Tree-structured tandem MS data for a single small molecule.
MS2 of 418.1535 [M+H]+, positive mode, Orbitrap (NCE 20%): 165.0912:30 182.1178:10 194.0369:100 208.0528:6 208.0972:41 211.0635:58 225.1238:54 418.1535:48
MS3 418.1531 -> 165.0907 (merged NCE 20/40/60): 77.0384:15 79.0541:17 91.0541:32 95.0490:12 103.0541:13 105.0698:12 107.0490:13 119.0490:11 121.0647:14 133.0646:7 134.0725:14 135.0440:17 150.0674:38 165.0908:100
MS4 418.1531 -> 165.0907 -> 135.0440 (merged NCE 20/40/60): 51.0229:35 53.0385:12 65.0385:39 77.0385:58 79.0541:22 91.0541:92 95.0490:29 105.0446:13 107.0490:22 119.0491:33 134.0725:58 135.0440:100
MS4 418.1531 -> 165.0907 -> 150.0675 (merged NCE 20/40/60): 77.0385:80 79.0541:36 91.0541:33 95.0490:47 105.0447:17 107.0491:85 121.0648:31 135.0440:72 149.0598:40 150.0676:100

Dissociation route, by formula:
C21H25ClN3O4+ -(C11H12ClN3O2)-> C10H13O2+ -(C2H6)-> C8H7O2+
C21H25ClN3O4+ -(C11H12ClN3O2)-> C10H13O2+ -(CH3)-> C9H10O2+
Give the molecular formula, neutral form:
C21H24ClN3O4
Give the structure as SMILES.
COc1ccc(CCNC(=O)NC2CC(=O)N(c3ccc(Cl)cc3)C2)cc1OC
